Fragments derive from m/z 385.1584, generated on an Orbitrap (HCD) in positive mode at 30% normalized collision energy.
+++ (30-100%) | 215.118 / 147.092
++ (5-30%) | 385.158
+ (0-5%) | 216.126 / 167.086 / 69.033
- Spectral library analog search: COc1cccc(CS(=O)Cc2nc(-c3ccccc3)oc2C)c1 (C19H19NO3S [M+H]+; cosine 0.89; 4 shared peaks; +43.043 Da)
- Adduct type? [M+H]+
- Mass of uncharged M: 384.1508
- From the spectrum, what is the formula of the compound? C21H24N2O3S
- Predicted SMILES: Cc1ccc(S(=O)(=O)Nc2ccc3c(c2)CCCN3C(=O)C2CC2)cc1C
